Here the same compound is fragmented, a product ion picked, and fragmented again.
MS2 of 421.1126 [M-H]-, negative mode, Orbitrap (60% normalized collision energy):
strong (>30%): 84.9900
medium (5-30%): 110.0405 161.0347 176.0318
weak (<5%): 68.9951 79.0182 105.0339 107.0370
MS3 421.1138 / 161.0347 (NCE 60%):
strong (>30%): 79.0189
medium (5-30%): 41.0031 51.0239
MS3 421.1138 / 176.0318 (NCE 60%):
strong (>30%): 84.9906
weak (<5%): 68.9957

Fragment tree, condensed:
C19H16F3N4O4-, minus C11H11F3N2O2 gives C8H5N2O2-
{"formula": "C19H17F3N4O4", "smiles": "O=C(NCCCn1nc(-c2ccco2)ccc1=O)Nc1ccc(OC(F)(F)F)cc1"}
